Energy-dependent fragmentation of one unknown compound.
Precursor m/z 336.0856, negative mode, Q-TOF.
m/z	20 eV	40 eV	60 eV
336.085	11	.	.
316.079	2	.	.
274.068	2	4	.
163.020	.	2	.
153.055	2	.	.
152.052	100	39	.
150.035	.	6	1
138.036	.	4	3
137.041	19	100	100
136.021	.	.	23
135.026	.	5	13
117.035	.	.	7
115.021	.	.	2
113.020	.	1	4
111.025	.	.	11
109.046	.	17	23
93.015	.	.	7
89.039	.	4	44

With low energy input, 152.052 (C8H7FNO-) is the prominent product ion; with high energy input, 137.041 (C8H6FO-) is.
adduct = [M-H]-
formula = C17H14F3NO3
smiles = Cc1c(F)cccc1C(=O)NC(CC(=O)O)c1ccc(F)cc1F
